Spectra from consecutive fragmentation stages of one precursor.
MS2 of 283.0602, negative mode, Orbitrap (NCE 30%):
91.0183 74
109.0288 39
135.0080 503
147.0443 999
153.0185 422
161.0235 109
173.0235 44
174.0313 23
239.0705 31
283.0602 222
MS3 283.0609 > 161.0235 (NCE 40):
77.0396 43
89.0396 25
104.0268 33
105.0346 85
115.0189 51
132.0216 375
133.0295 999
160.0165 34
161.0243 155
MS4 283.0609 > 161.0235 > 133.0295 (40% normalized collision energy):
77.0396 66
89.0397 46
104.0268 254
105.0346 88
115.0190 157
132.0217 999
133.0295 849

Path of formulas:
C16H11O5- -(C7H6O2)-> C9H5O3- -(CO)-> C8H5O2-
1. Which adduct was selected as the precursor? [M-H]-
2. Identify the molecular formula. C16H12O5
3. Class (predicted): Phenylpropanoids and polyketides > Homoisoflavonoids
4. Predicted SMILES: C1(=O)C(=Cc2ccc(O)c(O)c2)COc2cc(O)ccc21
5. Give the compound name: Sappanone a
